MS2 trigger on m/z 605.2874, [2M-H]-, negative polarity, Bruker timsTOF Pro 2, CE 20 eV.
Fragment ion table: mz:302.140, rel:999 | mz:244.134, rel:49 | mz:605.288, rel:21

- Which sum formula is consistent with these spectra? C17H21NO4
- Connectivity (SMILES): O=C(O)COc1ccc(C(=O)NC2CCC=CCCC2)cc1
